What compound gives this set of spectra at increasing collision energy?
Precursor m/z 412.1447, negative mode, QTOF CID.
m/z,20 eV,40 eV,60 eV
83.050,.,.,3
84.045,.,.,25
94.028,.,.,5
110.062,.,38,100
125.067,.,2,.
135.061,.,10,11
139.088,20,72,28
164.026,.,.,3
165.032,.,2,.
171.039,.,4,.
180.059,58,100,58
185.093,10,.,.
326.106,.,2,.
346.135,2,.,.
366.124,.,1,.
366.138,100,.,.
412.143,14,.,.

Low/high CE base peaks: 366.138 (C18H22ClFN3O2-) / 110.062 (C6H8NO-).
adduct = [M+HCOO]-
fragments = 366.138 C18H22ClFN3O2-; 180.059 C10H11ClN-; 139.088 C7H11N2O-; 135.061 C9H8F-; 110.062 C6H8NO-; 84.045 C4H6NO-
formula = C18H23ClFN3O2
smiles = CC(C)(CNC(=O)N1CC(NC(=O)C2CC2)C1)c1cccc(Cl)c1F
